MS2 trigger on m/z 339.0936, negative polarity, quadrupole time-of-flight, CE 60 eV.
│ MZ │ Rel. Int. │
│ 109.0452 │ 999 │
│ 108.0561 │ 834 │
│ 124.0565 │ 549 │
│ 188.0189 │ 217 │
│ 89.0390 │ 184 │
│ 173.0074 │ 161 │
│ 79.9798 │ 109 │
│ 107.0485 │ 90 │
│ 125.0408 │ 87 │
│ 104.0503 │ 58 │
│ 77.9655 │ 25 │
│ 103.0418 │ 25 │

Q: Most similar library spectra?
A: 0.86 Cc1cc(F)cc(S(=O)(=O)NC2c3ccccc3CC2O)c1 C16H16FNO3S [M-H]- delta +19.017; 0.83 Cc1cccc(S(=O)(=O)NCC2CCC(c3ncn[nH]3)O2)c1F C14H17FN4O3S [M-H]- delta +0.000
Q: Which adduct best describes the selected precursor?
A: [M-H]-
Q: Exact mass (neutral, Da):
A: 340.1005
Q: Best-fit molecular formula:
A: C14H17FN4O3S
Q: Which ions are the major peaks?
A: 188.0189 C7H7FNO2S-, 109.0452 C7H6F-, 108.0561 C5H6N3-
Q: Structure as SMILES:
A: Cc1ccc(S(=O)(=O)NCC2CCC(c3ncn[nH]3)O2)cc1F
